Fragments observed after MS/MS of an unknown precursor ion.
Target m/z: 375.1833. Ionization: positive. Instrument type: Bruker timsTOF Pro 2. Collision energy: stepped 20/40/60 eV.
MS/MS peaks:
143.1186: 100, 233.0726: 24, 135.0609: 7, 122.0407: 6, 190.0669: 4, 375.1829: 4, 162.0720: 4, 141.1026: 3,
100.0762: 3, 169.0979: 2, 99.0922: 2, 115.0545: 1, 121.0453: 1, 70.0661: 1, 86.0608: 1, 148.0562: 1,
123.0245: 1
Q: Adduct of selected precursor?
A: [M+H]+
Q: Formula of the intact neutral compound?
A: C19H23FN4O3
Q: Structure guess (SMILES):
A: c1cc(F)ccc1-c1nc(CCNC(=O)N2CCN3CCOCC3C2)co1
